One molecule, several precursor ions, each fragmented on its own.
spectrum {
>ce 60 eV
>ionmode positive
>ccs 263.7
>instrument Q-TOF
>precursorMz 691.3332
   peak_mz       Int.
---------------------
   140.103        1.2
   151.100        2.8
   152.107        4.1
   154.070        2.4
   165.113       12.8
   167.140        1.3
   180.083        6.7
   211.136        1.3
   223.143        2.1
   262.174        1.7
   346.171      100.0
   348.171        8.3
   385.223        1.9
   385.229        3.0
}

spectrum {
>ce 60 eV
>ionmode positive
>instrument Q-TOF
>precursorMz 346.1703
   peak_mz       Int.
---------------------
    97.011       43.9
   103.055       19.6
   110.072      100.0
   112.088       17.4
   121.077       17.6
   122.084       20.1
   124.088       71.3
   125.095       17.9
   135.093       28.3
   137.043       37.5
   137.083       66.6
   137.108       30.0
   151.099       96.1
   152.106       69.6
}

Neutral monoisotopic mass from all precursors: 345.1630 from 691.3332 as [2M+H]+, 345.1630 from 346.1703 as [M+H]+.
formula: C17H23N5OS
fragments: from the [M+H]+ precursor, 152.106 C9H14NO+, 151.099 C7H11N4+, 137.083 C6H9N4+, 124.088 C6H10N3+, 110.072 C5H8N3+
smiles: CCc1nnc2n1CCN(CC(=O)N1CCCC1c1cccs1)C2
